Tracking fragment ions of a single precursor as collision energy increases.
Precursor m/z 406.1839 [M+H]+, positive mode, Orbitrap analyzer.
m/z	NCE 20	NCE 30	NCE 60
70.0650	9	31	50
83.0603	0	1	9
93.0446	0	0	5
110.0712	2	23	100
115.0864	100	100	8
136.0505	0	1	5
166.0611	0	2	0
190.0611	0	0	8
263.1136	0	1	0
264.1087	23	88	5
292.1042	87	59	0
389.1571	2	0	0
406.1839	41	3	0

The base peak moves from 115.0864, C5H11N2O+, at the lowest energy to 110.0712, C5H8N3+, at the highest.
FRAGMENTS	292.1042 C12H14N5O4+, 264.1087 C11H14N5O3+, 115.0864 C5H11N2O+, 110.0712 C5H8N3+, 70.0650 C4H8N+
FORMULA	C17H23N7O5
CLASS	Organic acids and derivatives > Carboxylic acids and derivatives > Amino acids, peptides, and analogues
NAME	Taltirelin
SMILES	c1ncc(CC(NC(=O)C2CC(=O)N(C)C(=O)N2)C(=O)N2CCCC2C(N)=O)[nH]1
